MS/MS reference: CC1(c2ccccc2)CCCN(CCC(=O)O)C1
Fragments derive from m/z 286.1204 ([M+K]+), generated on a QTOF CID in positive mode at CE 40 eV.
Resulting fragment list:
# major (over 30%)
148.0509 [C7H11KN+] 178.0616 [C8H13KNO+]
# moderate (5 to 30%)
79.0551 [C6H7+] 81.0706 [C6H9+] 109.0652 [C7H9O+] 120.0564 204.0409
# minor (up to 5%)
77.0397 [C6H5+] 174.0304 [C8H9KNO+]
CCS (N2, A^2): 171.1
